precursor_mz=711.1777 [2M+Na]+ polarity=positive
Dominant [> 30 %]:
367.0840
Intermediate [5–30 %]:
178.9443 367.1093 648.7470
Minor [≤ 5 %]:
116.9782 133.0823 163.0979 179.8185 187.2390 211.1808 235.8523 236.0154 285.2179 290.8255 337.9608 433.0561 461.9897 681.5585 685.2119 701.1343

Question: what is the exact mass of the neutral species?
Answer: 344.0939
Question: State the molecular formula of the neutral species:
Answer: C15H18ClFN2O4
Question: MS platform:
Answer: Bruker timsTOF Pro 2
Question: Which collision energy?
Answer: stepped 20/40/60 eV
Question: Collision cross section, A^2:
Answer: 231.8
